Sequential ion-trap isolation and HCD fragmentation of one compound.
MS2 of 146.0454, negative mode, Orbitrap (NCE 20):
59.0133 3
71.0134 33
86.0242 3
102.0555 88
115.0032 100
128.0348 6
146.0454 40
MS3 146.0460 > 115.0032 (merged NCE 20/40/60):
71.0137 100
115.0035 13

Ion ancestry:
C5H8NO4- -(CH5N)-> C4H3O4-
1. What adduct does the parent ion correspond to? [M-H]-
2. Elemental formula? C5H9NO4
3. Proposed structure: CNC(CC(=O)O)C(=O)O
4. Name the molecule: N-methyl-D-aspartic acid
